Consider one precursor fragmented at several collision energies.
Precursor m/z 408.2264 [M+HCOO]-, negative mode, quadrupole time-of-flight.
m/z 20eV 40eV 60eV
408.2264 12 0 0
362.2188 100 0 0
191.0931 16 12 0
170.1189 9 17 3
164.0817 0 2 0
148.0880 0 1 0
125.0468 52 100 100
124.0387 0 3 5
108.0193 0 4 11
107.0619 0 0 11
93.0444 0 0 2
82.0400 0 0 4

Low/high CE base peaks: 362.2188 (C18H28N5O3-) / 125.0468 (C4H5N4O-).
FRAGMENTS: 362.2188 C18H28N5O3-, 170.1189 C9H16NO2-, 125.0468 C4H5N4O-, 108.0193 C4H2N3O-, 107.0619 C6H7N2-
FORMULA: C18H29N5O3
SMILES: CCCC1CC(C(=O)N2CCC(n3cnc(C(N)=O)c3N)CC2)CCO1
